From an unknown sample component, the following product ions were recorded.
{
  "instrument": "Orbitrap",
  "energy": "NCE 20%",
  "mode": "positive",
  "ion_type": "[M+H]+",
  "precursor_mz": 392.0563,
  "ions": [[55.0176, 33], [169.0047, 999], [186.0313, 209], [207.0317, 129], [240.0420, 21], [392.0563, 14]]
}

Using [M+H]+, the arithmetic 392.0563 - 1.0073 gives 391.0490 Da for M.
88 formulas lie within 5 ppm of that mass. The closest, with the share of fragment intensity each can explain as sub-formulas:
C18H15Cl2N3O3 -0.1 ppm, 100%
C11H8F3N7O6 +0.5 ppm, 100%
C17H9N7O3S +0.7 ppm, 100%
Candidates C18H15Cl2N3O3 and C11H8F3N7O6 explain the spectrum equally; C18H15Cl2N3O3 is correct (-0.1 ppm, RDBE 12).
So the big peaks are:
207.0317 C10H8ClN2O+, loss of C8H8ClNO2
186.0313 C8H9ClNO2+, loss of C10H7ClN2O
169.0047 C8H6ClO2+, loss of C10H10ClN3O
55.0176 C3H3O+, loss of C15H13Cl2N3O2
Structural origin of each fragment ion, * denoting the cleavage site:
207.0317 *CCc1nc(-c2cccc(Cl)c2)no1
186.0313 *NC(=O)c1ccc(Cl)c(OC)c1
169.0047 *C(=O)c1ccc(Cl)c(OC)c1
Compound: COc1cc(C(=O)NCCc2nc(-c3cccc(Cl)c3)no2)ccc1Cl; Formula: C18H15Cl2N3O3
